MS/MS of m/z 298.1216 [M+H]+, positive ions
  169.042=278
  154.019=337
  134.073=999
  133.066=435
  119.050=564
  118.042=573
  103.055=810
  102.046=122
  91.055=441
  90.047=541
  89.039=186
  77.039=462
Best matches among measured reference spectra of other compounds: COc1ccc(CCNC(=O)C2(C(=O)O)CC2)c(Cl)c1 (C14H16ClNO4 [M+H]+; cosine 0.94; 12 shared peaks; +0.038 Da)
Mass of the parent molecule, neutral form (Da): 297.1132
Top-ranked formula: C15H20ClNO3
Give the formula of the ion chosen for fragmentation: C15H21ClNO3+
Annotate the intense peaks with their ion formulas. 119.050 C8H7O+, 103.055 C8H7+, 90.047 C7H6+
Index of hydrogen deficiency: 6
Report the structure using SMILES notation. COc1ccc(CCNC(=O)C2(O)CCCC2)c(Cl)c1
Which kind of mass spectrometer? Bruker timsTOF Pro 2
CE: 60 eV
Collision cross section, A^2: 165.7
